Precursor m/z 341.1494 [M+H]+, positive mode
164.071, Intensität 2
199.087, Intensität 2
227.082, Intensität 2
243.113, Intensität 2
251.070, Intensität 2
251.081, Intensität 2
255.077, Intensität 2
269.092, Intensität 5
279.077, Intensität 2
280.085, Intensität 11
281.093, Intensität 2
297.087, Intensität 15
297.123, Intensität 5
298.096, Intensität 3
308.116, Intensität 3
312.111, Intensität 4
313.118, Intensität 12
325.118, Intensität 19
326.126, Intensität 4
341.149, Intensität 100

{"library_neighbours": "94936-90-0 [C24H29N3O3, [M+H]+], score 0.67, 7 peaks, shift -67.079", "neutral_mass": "340.1423", "formula": "C19H20N2O4", "precursor_ion": "C19H21N2O4+", "smiles": "CCOc1ccc(-c2[nH]ncc2-c2ccc(OC)c(OC)c2)c(O)c1", "instrument": "Orbitrap ID-X, MSn scans merged into one pseudo-MS2", "collision_energy": "stepped or merged NCE 20/40/45/60"}
